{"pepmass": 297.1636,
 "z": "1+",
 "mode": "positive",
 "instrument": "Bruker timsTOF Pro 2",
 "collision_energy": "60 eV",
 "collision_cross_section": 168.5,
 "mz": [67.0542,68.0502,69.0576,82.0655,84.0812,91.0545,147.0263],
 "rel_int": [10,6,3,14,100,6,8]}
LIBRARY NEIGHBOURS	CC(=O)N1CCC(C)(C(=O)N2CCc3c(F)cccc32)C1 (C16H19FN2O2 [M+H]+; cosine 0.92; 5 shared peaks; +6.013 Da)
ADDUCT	[M+H]+
NEUTRAL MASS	296.1558
FORMULA	C15H24N2O2S
SMILES	CN(C1CCNCC1)S(=O)(=O)c1ccccc1C(C)C
NAME	N-methyl-N-(piperidin-4-yl)-2-(propan-2-yl)benzene-1-sulfonamide
